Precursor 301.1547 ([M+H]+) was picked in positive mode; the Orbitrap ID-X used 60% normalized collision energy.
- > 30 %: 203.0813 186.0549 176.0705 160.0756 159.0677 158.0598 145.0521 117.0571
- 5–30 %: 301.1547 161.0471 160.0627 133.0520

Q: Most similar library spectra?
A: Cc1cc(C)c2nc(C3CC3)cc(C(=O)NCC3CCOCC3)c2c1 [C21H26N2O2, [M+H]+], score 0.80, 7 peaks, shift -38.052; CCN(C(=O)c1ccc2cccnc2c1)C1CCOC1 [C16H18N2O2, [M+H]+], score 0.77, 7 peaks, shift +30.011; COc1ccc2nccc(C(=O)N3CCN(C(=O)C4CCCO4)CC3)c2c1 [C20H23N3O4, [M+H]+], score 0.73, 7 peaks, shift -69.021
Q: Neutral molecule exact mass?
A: 300.1474
Q: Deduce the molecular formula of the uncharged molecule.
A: C17H20N2O3
Q: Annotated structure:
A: N(CC1CCOCC1)C(=O)c1ccnc2ccc(OC)cc12
